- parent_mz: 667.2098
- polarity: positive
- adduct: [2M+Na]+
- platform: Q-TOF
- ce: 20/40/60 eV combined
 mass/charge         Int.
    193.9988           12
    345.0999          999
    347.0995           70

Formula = C14H18N4O3S
Smiles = [nH]1nc(SCC(=O)N(C)Cc2ccccc2OC)n(C)c1=O
Name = N-[(2-methoxyphenyl)methyl]-N-methyl-2-[(4-methyl-5-oxo-4,5-dihydro-1H-1,2,4-triazol-3-yl)sulfanyl]acetamide
